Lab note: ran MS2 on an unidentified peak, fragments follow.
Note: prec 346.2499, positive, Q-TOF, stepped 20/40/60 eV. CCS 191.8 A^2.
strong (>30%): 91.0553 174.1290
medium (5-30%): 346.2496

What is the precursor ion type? [M+H]+
Suggest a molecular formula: C20H31N3O2
Deduced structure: c1(CN2CCCC(N(C)CC(=O)NC3CCOCC3)C2)ccccc1
